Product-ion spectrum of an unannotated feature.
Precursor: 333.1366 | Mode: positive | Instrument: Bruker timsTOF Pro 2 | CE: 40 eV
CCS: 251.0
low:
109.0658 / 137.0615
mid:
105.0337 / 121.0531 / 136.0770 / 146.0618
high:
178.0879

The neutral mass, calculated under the [M+H]+ assumption, is 333.1366 - 1.0073 = 332.1293 Da.
Mass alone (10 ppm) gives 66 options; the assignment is C18H21ClN2O2, error +0.5 ppm, RDBE 9.
Breaking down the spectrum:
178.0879 C10H12NO2+, loss of C8H10ClN
146.0618 C9H8NO+, loss of C9H14ClNO
136.0770 C8H10NO+, loss of C10H12ClNO
109.0658 C7H9O+, loss of C11H13ClN2O
105.0337 C7H5O+, loss of C11H17ClN2O
Suggested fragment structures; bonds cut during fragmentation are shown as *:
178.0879 *Cc1ccc(OC)c(NC(C)=O)c1
146.0618 *Cc1ccc(*)c(NC(C)=O)c1
109.0658 *c1ccc(OC)c(*)c1
105.0337 *c1ccc(OC)c(*)c1
What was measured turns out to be COc1ccc(CNCc2ccc(C)c(Cl)c2)cc1NC(C)=O, i.e. C18H21ClN2O2.
